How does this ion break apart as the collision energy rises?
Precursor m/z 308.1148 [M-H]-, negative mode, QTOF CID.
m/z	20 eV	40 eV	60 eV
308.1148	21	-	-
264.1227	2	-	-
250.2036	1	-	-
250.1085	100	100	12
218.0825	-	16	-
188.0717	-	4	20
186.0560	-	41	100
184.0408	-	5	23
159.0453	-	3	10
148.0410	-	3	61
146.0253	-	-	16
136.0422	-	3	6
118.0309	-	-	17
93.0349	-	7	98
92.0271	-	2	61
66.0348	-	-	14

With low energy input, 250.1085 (C13H16NO4-) is the prominent product ion; with high energy input, 186.0560 (C11H8NO2-) is.
Fragments: 250.1085 C13H16NO4-, 218.0825 C12H12NO3-, 188.0717 C11H10NO2-, 186.0560 C11H8NO2-, 184.0408 C11H6NO2-, 148.0410 C8H6NO2-, 146.0253 C8H4NO2-, 118.0309 C7H4NO-
Formula: C15H19NO6
Smiles: COC1CN(C(=O)c2cccc(OCC(=O)O)c2)CC1OC
